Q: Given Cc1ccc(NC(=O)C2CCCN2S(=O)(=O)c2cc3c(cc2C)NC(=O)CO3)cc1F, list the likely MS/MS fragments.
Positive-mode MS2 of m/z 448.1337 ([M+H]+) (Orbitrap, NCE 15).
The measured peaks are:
strong (>30%): 70.065 [C4H8N+] 295.075 [C13H15N2O4S+]
medium (5-30%): 315.043 448.133 [C21H23FN3O5S+]
weak (<5%): 117.069 226.017 [C9H8NO4S+] 285.072
